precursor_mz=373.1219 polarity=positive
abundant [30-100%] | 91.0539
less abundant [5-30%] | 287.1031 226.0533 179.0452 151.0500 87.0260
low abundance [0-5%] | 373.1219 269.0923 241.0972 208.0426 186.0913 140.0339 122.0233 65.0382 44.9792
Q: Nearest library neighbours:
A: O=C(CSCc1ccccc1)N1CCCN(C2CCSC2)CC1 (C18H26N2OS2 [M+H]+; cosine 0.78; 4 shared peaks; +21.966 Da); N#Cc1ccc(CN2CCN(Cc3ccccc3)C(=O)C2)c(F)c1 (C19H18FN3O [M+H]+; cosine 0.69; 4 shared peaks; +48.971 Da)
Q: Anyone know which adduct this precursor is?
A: [M+H]+
Q: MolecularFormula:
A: C19H20N2O4S
Q: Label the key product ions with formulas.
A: 287.1031 C15H15N2O4+, 241.0972 C14H13N2O2+, 179.0452 C8H7N2O3+, 151.0500 C7H7N2O2+, 91.0539 C7H7+, 87.0260 C4H7S+, 44.9792 CHS+
Q: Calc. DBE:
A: 11
Q: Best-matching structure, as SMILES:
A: O=C(CNC(=O)c1cccnc1OC1CCSC1)OCc1ccccc1
Q: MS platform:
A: Orbitrap ID-X
Q: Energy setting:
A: NCE 20/30/60 merged
